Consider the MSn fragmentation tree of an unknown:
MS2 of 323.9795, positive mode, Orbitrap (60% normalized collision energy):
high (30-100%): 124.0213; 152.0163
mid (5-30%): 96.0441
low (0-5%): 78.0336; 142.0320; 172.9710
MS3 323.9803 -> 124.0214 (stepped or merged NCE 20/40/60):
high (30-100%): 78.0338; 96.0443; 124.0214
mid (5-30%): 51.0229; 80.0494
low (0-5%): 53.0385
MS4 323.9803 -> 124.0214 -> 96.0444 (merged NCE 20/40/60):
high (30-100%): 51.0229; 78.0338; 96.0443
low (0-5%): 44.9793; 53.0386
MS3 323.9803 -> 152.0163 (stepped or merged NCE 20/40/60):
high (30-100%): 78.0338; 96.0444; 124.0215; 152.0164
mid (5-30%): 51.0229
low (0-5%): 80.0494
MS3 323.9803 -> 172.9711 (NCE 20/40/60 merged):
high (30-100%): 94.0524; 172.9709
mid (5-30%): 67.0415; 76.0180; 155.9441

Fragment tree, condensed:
C12H11BrN3OS+ -(C6H5BrN2O)-> C6H6NS+
C12H11BrN3OS+ -(C5H5BrN2)-> C7H6NOS+
C12H11BrN3OS+ -(C7H5NOS)-> C5H6BrN2+
- Which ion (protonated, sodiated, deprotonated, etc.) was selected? [M+H]+
- Deduce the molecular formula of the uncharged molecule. C12H10BrN3OS
- Identify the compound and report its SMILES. O=C(CSc1ccccn1)Nc1ccc(Br)cn1
